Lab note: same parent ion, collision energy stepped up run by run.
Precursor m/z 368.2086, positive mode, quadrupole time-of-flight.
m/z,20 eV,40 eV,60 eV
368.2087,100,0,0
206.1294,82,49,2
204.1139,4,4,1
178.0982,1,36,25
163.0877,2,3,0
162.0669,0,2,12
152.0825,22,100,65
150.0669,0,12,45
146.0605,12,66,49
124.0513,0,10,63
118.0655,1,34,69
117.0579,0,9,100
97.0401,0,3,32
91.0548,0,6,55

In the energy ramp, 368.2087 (C20H26N5O2+) starts as the base peak and 117.0579 (C8H7N+) ends as it.
Q: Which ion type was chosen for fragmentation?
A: [M+H]+
Q: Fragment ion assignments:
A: 206.1294 C11H16N3O+; 178.0982 C9H12N3O+; 162.0669 C8H8N3O+; 152.0825 C7H10N3O+; 150.0669 C7H8N3O+; 146.0605 C9H8NO+; 124.0513 C5H6N3O+; 118.0655 C8H8N+
Q: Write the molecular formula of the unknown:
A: C20H25N5O2
Q: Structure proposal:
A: CCn1ccnc(N2CCC(NC(=O)c3cccnc3C3CC3)CC2)c1=O
